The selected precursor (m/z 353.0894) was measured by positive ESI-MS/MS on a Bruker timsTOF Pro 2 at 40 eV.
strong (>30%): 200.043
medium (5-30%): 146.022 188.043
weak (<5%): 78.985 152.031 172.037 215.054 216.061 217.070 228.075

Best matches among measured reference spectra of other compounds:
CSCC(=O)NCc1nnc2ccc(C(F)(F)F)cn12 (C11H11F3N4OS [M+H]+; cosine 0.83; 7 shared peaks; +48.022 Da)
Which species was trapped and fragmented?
[M+H]+
Write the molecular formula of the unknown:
C12H15F3N4O3S
Precursor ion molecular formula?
C12H16F3N4O3S+
Interpreted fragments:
200.043 C8H5F3N3+, 188.043 C7H5F3N3+
Structural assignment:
COC(C)CS(=O)(=O)NCc1nnc2ccc(C(F)(F)F)cn12
